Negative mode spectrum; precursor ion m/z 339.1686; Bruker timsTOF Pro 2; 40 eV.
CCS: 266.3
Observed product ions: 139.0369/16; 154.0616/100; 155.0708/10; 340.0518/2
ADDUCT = [M+HCOO]-
FORMULA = C14H22N4O3
FRAGMENTS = 154.0616 C6H8N3O2-
GROUPS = ester, methoxy, urea, pyrazole
NAME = methyl 1-methyl-5-[({[1-(propan-2-yl)cyclopropyl]methyl}carbamoyl)amino]-1H-pyrazole-3-carboxylate
SMILES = COC(=O)c1cc(NC(=O)NCC2(C(C)C)CC2)n(C)n1
